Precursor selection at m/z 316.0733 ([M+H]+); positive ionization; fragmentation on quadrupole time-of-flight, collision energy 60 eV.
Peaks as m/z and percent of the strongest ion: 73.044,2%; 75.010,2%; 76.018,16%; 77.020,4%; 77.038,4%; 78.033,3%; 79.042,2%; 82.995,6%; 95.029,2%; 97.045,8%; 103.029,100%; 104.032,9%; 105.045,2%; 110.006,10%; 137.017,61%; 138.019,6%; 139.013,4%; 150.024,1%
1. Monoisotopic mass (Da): 315.0653
2. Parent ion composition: C13H13F3N3OS+
3. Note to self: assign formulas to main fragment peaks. 137.017 C6H5N2S+; 97.045 C6H6F+
4. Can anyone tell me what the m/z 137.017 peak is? C6H5N2S+
5. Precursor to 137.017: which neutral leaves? C7H8F3NO
6. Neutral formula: C13H12F3N3OS
7. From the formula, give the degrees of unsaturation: 8
8. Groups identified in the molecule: amide, pyridine, thiazole, trifluoromethyl
9. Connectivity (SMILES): FC(F)(F)C(C)(NC(=O)c1nc2cccnc2s1)C1CC1
